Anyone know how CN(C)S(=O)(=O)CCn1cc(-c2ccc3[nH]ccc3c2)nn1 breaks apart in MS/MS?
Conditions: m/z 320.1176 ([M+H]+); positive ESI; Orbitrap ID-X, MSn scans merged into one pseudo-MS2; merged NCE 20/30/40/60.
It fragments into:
42.0338	9
44.0494	15
58.0651	19
72.0807	47
108.0113	35
129.0572	9
130.0650	16
136.0427	70
155.0603	29
156.0681	11
211.0980	16
320.1177	100
